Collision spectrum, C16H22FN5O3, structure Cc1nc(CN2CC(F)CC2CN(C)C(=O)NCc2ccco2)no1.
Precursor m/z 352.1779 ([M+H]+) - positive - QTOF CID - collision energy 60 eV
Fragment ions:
114.072	100
81.034	75
102.072	74
94.066	45
156.094	32
82.066	21
80.050	14
112.056	10
127.067	9
88.056	8
107.061	7
136.087	5
116.087	5
68.050	5
198.104	4
96.081	4
97.041	4
100.056	3
67.055	3
119.061	3
Ion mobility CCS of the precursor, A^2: 181.2
